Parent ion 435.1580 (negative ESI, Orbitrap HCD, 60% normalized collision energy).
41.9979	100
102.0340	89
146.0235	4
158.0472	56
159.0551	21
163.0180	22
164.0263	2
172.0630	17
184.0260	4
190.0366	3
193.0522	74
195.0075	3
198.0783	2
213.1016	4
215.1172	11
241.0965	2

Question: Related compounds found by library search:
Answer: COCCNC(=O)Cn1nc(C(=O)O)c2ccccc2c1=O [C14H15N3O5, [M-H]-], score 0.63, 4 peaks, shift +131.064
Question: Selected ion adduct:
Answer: [M-H]-
Question: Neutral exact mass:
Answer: 436.1666
Question: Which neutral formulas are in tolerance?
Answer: C14H25FN8O5S (0.0 ppm), C18H30Cl2N4O4 (+2.0 ppm), C24H25ClN4O2 (-3.0 ppm), C20H21ClN10 (+3.1 ppm), C16H31F2O9P (-4.8 ppm); 102 CHNOPSFCl formulas within 5 ppm
Question: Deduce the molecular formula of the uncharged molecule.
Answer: C24H25ClN4O2
Question: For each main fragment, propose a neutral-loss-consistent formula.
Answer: 215.1172 C13H15N2O-; 213.1016 C13H13N2O-; 184.0260 C10H4N2O2-; 172.0630 C10H8N2O-; 159.0551 C9H7N2O-; 158.0472 C9H6N2O-; 41.9979 CNO-
Question: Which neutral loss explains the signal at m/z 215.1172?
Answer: C11H9ClN2O
Question: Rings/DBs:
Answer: 14
Question: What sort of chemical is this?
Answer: Benzodiazines
Question: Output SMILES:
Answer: CC(C)Cn1nc(CC(=O)NCCc2c[nH]c3ccc(Cl)cc23)c2ccccc2c1=O
